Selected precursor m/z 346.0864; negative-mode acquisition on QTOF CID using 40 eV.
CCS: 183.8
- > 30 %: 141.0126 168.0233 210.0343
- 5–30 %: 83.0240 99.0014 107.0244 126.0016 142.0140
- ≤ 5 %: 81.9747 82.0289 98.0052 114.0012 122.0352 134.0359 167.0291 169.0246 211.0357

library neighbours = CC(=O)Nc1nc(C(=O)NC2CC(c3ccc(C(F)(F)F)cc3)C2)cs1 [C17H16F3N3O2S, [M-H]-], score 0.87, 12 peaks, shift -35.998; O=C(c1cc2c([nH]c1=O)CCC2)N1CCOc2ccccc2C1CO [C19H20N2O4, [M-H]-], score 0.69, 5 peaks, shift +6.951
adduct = [M-H]-
neutral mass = 347.0940
candidate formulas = C16H17N3O4S (-0.9 ppm), C18H19Cl2N3 (-5.6 ppm), C9H22N3O7PS (+6.0 ppm), C11H23FNO6PS (-8.9 ppm); 89 CHNOPSFCl formulas within 10 ppm
formula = C16H17N3O4S
precursor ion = C16H16N3O4S-
groups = amide, methoxy, benzene ring, thiazole
smiles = COc1ccc2c(c1)OCCN(C(=O)c1csc(NC(C)=O)n1)C2
